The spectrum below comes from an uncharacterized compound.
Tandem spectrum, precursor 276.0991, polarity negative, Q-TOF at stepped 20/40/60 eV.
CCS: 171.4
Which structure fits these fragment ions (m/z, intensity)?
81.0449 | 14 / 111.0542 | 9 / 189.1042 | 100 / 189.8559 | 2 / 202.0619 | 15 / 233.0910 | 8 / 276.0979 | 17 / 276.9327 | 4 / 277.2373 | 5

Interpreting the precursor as [M-H]- gives M = 276.0991 + 1.0073, i.e. 277.1064 Da.
Even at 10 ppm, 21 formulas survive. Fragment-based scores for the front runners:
C13H15N3O4 +0.4 ppm, 87%
C11H17F2N3OS +1.2 ppm, 87%
C10H19ClF3NO2 +2.7 ppm, 79%
C8H18F3N3O2S -2.9 ppm, 79%
C9H19F3NO3P +3.3 ppm, 79%
Parsimony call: C13H15N3O4 (+0.4 ppm, RDBE 8) beats C11H17F2N3OS, which covers the fragments equally but needs more heteroatom kinds.
Diagnostic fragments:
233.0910 C12H13N2O3-, loss of isocyanic acid (CHNO)
202.0619 C10H8N3O2-, loss of C3H6O2 (methyl acetate or propionic acid)
189.1042 C11H13N2O-, loss of C2HNO3
111.0542 C5H7N2O-, loss of C8H7NO3
81.0449 C4H5N2-, loss of C9H9NO4
Portions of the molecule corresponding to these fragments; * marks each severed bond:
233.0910 *N1CCC(NC(=O)c2cccc(C(=O)O)c2)C1
189.1042 *c1cccc(C(=O)NC2CCN(*)C2)c1
111.0542 *C1CCN(C(N)=O)C1
81.0449 *NC1CCN(*)C1
Answer: C13H15N3O4, NC(=O)N1CCC(NC(=O)c2cccc(C(=O)O)c2)C1
